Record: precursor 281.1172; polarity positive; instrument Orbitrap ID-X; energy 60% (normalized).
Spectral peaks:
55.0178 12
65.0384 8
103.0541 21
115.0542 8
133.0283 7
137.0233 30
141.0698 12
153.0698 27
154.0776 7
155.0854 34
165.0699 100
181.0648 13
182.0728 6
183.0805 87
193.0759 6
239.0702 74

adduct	[M+H]+
formula	C18H16O3
smiles	CC(C)Oc1ccc2c(=O)c(-c3ccccc3)coc2c1
name	ipriflavone
